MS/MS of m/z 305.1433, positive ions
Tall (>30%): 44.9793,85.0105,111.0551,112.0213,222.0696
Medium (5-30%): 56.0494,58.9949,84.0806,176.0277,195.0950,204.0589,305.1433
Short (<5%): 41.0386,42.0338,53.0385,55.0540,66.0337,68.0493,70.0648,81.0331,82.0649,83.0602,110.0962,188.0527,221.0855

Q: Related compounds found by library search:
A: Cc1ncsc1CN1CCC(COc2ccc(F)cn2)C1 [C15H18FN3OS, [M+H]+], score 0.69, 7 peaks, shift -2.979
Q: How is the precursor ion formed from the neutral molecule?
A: [M+H]+
Q: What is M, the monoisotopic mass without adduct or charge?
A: 304.1358
Q: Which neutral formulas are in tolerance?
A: C15H20N4OS (+0.8 ppm), C10H23F2N2O4P (-1.1 ppm), C13H25N2O2PS (-4.6 ppm); 15 CHNOPSFCl formulas within 5 ppm
Q: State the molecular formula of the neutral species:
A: C15H20N4OS
Q: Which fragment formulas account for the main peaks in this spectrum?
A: 195.0950 C10H15N2S+, 112.0213 C5H6NS+, 111.0551 C5H7N2O+
Q: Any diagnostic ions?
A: 84.0806 = tetrahydropyridinium (piperidine type)
Q: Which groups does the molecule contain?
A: tertiary amine, piperidine, thiazole, pyrimidine
Q: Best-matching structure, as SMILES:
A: Cc1cnc(OC2CCN(Cc3scnc3C)CC2)nc1
Q: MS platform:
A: Orbitrap ID-X, MSn scans merged into one pseudo-MS2
Q: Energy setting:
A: NCE 20/30/40/45/60 merged
